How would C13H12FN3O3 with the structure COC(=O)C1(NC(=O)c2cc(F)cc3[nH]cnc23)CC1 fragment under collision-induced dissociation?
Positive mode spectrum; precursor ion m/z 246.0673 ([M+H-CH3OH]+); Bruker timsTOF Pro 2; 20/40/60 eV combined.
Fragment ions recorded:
mz,intensity,formula
81.014,76,
108.024,383,
135.036,659,C7H4FN2+
162.047,96,C8H5FN3+
163.031,999,C8H4FN2O+
175.066,51,
218.073,853,C11H9FN3O+
246.067,106,C12H9FN3O2+
